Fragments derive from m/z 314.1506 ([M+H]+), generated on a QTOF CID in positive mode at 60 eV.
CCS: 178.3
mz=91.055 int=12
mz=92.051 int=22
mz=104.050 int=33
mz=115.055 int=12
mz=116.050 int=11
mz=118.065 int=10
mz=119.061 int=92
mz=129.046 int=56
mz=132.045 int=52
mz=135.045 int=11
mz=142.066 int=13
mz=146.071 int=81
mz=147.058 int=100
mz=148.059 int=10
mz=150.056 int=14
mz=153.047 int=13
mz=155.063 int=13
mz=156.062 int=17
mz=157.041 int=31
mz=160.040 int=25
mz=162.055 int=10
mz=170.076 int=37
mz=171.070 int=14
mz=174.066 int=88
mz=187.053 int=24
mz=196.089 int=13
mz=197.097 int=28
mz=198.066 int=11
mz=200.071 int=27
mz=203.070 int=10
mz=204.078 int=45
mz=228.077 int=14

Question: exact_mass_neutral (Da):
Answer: 313.1426
Question: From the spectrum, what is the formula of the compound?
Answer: C17H19N3O3
Question: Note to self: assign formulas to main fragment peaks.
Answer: 204.078 C10H10N3O2+; 174.066 C9H8N3O+; 147.058 C8H7N2O+; 146.071 C8H8N3+; 129.046 C8H5N2+
Question: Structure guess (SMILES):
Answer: N(C(C)=O)c1[nH]nc(C2CCCC2)c1-c1ccc2c(c1)OCO2
